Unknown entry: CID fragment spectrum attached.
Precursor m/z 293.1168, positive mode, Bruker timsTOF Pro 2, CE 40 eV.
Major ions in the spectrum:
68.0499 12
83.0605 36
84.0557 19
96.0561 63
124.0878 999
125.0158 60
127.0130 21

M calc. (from [M+H]+): 293.1168 - 1.0073 = 292.1095 Da
Taking C14H17ClN4O from the 40 candidates at 10 ppm (+1.5 ppm error, RDBE 8).
Assigned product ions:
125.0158 C7H6Cl+, loss of C7H12N4O; chlorobenzyl
124.0878 C6H10N3+, loss of C8H8ClNO
On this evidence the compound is 2-(4-chlorophenyl)-N-[2-(5-methyl-1H-1,2,4-triazol-3-yl)propan-2-yl]acetamide (C14H17ClN4O), SMILES Cc1nc(C(C)(C)NC(=O)Cc2ccc(Cl)cc2)n[nH]1.
